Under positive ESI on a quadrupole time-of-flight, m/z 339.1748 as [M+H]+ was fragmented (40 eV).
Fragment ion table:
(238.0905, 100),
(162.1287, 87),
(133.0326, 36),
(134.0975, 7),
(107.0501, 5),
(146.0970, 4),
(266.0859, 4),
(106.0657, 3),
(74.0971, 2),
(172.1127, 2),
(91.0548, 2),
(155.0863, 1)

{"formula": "C17H26N2O3S", "smiles": "CCN(CC)C(C(=O)NCC1CCS(=O)(=O)C1)c1ccccc1"}
